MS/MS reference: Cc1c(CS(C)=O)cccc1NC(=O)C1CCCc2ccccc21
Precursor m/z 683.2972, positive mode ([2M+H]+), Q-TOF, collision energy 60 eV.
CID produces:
278.1529:100.0 C19H20NO+
120.0812:37.7 C8H10N+
131.0861:22.7 C10H11+
250.1569:5.0 C18H20N+
122.0969:3.2 C8H12N+
129.0694:3.2 C10H9+
98.0600:2.7 C5H8NO+
CCS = 252.2
